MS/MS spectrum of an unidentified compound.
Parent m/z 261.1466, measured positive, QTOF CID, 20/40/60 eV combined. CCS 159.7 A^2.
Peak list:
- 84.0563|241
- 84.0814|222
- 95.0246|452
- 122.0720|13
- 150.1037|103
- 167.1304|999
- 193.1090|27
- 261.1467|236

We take [M+H]+, so the intact neutral weighs 261.1466 - 1.0073 = 260.1393 Da.
Tolerance 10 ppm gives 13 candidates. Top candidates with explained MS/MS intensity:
C9H17FN6O2 -1.5 ppm, 100%
C12H16N6O +2.9 ppm, 100%
C10H21N4O2P -3.4 ppm, 99%
C11H20N2O5 +8.1 ppm, 78%
Tie-break: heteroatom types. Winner C12H16N6O (+2.9 ppm, RDBE 8); runner-up C9H17FN6O2 needs more element kinds.
Breaking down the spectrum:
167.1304 C8H15N4+, loss of C4H2N2O
150.1037 C8H12N3+, loss of C4H5N3O
95.0246 C4H3N2O+, loss of C8H14N4
84.0814 C5H10N+, loss of C7H7N5O; tetrahydropyridinium (piperidine type)
84.0563 C3H6N3+, loss of C9H11N3O
With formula C12H16N6O, the structure that explains the spectrum is Cc1nc(C2CCCCN2C(=O)c2cn[nH]c2)n[nH]1.
